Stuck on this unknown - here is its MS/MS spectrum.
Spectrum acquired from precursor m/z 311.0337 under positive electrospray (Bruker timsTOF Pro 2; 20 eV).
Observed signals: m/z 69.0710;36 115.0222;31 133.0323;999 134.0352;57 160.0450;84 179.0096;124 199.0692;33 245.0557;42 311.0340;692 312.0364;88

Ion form [M+H]+; neutral M computed as 311.0337 - 1.0073 = 310.0264.
Elemental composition C10H12F2N2O3S2 (+2.2 ppm, RDBE 5), picked from 94 formulas within 10 ppm.
Identify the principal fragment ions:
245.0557 C10H11F2N2OS+, loss of H2O2S
199.0692 C9H12FN2S+, loss of CHFO3S
179.0096 C5H5F2N2OS+, loss of C5H8O2S
133.0323 C5H9O2S+, loss of C5H4F2N2OS
69.0710 C5H9+, loss of C5H4F2N2O3S2
Structure: O=S1(=O)CC(CCSc2nc(O)cc(C(F)F)n2)C1 (C10H12F2N2O3S2).
